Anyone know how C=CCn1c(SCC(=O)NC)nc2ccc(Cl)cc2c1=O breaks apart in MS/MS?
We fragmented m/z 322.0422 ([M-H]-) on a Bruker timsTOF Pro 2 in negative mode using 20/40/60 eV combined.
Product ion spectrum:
| m/z | rel. int. |
|---|---|
| 151.9912 | 20 |
| 179.0022 | 6 |
| 206.0121 | 3 |
| 208.0285 | 100 |
| 223.9810 | 7 |
| 235.0287 | 67 |
| 248.0597 | 22 |
| 251.0050 | 3 |
| 265.0223 | 4 |
